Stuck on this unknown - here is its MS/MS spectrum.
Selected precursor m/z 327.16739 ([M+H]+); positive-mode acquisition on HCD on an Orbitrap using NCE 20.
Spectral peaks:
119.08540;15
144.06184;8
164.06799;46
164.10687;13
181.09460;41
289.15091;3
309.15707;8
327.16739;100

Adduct [M+H]+ -> M = 327.16739 - 1.0073 = 326.1601 Da
Within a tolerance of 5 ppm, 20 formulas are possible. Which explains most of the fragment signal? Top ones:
C15H18N8O -0.7 ppm, 92%
C17H21F3N2O -1.5 ppm, 98%
C14H22N4O5 +3.4 ppm, 88%
Note: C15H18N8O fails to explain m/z 144.06184, but C17H21F3N2O accounts for it as C7H8F2N+.
The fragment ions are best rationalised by C17H21F3N2O (delta -1.5 ppm, RDBE 7).
Formulas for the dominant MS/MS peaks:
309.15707 C17H20F3N2+, loss of water (H2O)
289.15091 C17H19F2N2+, loss of FH3O
181.09460 C7H12F3N2+, loss of C10H10O
164.10687 C10H14NO+, loss of C7H8F3N
164.06799 C7H9F3N+, loss of C10H13NO
144.06184 C7H8F2N+, loss of C10H14FNO
119.08540 C9H11+, loss of C8H11F3N2O
Conclusion: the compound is CCc1cccc(CC(=O)NCC23CNCC2(C(F)(F)F)C3)c1, formula C17H21F3N2O.
